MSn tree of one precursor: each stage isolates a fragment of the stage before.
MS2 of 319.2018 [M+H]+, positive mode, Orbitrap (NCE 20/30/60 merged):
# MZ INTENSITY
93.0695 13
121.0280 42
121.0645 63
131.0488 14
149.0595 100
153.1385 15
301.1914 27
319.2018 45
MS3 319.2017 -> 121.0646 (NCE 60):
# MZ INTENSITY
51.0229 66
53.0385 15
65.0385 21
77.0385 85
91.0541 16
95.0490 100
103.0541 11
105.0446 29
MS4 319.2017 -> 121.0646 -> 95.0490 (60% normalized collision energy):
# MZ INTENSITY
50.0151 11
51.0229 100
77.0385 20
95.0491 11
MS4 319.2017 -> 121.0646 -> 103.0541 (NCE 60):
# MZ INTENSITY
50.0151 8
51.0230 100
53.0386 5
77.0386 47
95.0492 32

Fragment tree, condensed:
C18H27N2O3+ -(C10H18N2O2)-> C8H9O+ -(C2H2)-> C6H7O+
C18H27N2O3+ -(C10H18N2O2)-> C8H9O+ -(H2O)-> C8H7+
Formula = C18H26N2O3
Smiles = CCOc1ccccc1C(=O)N1CCN(CC(O)C2CC2)CC1
Name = (4-(2-cyclopropyl-2-hydroxyethyl)piperazin-1-yl)(2-ethoxyphenyl)methanone
